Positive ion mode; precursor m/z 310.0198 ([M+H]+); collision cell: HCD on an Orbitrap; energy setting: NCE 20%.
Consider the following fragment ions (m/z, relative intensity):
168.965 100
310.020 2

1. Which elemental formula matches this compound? C12H12BrN3O2
2. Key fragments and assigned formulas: 168.965 C7H6Br+
3. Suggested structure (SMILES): n1nc(C(=O)OCC)cn1Cc1ccc(Br)cc1
4. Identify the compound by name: ethyl 1-[(4-bromophenyl)methyl]-1H-1,2,3-triazole-4-carboxylate
